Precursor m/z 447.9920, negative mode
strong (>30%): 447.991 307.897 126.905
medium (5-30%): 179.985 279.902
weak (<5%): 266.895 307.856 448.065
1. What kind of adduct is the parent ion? [M-H]-
2. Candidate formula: C15H17ClIN3O3
3. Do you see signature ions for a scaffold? 126.905 = iodide
4. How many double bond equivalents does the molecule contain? 8
5. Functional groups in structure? amide, phenol, aniline nitrogen, benzene ring, piperazine, aryl chloride
6. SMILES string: C=CC(=O)N1CCN(C(=O)CNc2cc(I)c(Cl)cc2O)CC1
7. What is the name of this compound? K-Ras(G12C) inhibitor 12
8. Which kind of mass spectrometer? Orbitrap ID-X
9. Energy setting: NCE 20
